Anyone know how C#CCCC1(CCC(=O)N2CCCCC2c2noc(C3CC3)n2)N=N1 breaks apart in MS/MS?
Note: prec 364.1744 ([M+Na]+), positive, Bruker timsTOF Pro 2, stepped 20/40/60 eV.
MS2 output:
>30%: 84.0807 336.1685
5-30%: 226.1201 364.1748
<5%: 204.1381
